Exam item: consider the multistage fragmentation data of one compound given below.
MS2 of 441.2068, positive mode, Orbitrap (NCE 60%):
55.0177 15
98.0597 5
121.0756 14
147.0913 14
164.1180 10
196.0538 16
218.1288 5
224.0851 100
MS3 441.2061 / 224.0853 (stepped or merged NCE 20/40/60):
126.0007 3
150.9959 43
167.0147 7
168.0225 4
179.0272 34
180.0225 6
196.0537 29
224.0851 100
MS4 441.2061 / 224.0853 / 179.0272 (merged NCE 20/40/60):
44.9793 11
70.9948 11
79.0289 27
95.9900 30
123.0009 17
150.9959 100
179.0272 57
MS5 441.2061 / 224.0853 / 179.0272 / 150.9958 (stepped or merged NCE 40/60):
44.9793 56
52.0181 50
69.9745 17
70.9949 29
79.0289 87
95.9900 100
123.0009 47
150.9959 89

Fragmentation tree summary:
C22H29N6O2S+, minus C12H15N3O gives C10H14N3OS+, minus C2H7N gives C8H7N2OS+, minus C2H4 gives C6H3N2OS+
{"adduct": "[M+H]+", "formula": "C22H28N6O2S", "smiles": "CCN(CC)c1nc2ccsc2c(=O)n1CCC(=O)N1CCN(c2ccccn2)CC1"}
